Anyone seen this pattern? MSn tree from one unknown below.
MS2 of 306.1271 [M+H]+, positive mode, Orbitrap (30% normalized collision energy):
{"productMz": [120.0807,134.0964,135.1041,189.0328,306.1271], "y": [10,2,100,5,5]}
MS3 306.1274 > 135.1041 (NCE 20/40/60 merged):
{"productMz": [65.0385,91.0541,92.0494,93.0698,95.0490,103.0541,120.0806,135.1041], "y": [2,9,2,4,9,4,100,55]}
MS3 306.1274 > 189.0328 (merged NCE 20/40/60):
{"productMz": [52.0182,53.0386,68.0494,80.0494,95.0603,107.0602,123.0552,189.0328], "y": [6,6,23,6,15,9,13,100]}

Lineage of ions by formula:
C15H20N3O2S+ -(C6H7N2O2S)-> C9H13N+
Formula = C15H19N3O2S
Smiles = CCc1cccc(C)c1NS(=O)(=O)c1cnc2n1CCC2
